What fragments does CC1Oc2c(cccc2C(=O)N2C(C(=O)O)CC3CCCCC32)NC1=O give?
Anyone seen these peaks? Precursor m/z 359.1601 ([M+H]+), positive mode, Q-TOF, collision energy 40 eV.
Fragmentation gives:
INTENSE (> 30 %): [190.0506]
MODERATE (5–30 %): [136.0399,162.0558,172.0404]
FAINT (≤ 5 %): [119.0498]
